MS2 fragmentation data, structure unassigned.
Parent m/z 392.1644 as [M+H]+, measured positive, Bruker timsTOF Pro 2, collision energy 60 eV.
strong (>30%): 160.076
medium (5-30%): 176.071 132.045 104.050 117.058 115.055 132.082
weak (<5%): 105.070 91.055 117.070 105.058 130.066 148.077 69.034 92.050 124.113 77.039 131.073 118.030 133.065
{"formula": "C19H25N3O4S", "smiles": "NC(=O)C1CC2CCCCC2N1S(=O)(=O)c1ccc(N2CCCC2=O)cc1"}
